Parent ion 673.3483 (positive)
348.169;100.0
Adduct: [2M+Na]+
Formula: C19H23N3O2
Fragments: 348.169 C19H23N3NaO2+
Instrument: Bruker timsTOF Pro 2
Collision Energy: 20 eV
Ccs: 263.2
